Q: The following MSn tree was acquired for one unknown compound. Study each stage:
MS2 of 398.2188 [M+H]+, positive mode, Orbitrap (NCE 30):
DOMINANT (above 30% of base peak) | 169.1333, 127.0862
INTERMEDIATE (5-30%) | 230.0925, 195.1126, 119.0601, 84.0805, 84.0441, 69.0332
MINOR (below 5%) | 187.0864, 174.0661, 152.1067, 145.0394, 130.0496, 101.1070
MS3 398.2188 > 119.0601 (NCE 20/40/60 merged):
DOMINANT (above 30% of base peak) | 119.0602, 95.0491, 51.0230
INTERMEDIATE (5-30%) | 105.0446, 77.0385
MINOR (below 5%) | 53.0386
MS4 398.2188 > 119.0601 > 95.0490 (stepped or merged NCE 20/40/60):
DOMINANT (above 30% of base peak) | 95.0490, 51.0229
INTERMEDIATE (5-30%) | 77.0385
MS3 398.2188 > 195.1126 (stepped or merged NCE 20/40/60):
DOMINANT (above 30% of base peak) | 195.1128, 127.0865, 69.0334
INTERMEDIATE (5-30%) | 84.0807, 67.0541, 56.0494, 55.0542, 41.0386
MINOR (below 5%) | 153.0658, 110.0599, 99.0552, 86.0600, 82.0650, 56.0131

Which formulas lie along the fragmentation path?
C21H28N5O3+ -(C14H21N3O3)-> C7H7N2+
C21H28N5O3+ -(C11H13N3O)-> C10H15N2O2+
{"formula": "C21H27N5O3", "smiles": "c1cccc(-c2noc(C(C)CNC(=O)N3CCC(NC(=O)C4CC4)CC3)n2)c1"}
